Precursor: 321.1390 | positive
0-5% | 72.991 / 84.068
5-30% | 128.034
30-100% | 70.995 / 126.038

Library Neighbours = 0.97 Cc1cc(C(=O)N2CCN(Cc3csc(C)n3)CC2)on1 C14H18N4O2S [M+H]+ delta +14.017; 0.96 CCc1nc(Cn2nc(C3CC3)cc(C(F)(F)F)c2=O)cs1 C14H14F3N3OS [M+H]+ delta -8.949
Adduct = [M+H]+
Formula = C15H20N4O2S
Rdbe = 8
Smiles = CCc1nc(CN2CCN(C(=O)c3cc(C)no3)CC2)cs1
Name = 1-[(2-ethyl-1,3-thiazol-4-yl)methyl]-4-(3-methyl-1,2-oxazole-5-carbonyl)piperazine
Instrument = Bruker timsTOF Pro 2
Collision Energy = 40 eV
Ccs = 180.4
